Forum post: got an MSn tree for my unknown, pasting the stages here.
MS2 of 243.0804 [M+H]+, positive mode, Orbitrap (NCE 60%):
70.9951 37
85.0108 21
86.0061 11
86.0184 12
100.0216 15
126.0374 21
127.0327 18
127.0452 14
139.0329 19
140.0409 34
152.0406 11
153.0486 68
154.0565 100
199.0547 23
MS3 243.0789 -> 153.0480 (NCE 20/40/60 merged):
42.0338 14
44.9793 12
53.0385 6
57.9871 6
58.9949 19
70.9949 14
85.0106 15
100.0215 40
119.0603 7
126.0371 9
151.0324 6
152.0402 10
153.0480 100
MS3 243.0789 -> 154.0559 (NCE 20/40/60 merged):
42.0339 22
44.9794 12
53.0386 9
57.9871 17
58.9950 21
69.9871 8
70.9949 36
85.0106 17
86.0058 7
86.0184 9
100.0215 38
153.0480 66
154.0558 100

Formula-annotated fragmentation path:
C10H15N2O3S+ -(C3H6O3)-> C7H9N2S+
C10H15N2O3S+ -(C3H5O3)-> C7H10N2S+
Q: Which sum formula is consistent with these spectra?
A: C10H14N2O3S
Q: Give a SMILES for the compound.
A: Cc1nc(N2CCOCC2)sc1CC(=O)O
